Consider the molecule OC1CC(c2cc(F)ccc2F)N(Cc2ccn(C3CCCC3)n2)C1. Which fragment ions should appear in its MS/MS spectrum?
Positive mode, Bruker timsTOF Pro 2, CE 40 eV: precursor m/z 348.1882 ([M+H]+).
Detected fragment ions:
[81.045 1.00]
[149.108 0.82]
[119.061 0.05]
[83.061 0.05]
[171.092 0.02]
Collision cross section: 180.6
